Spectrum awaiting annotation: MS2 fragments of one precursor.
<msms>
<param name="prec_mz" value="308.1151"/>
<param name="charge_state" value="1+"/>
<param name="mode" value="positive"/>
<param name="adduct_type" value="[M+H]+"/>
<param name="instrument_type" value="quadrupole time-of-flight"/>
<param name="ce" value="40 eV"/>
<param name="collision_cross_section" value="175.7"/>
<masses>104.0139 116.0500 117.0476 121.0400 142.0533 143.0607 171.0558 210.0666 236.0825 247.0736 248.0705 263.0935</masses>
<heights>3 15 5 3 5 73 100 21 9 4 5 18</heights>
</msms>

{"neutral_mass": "307.1069", "precursor_ion": "C16H14N5O2+", "fragments": "210.0666 C12H8N3O+, 171.0558 C10H7N2O+, 143.0607 C9H7N2+", "formula": "C16H13N5O2", "rdbe": "13", "groups": "amide; benzene ring; pyridine; pyrazole", "smiles": "NC(=O)c1cccc(NC(=O)c2cccc(-n3cccn3)c2)n1"}
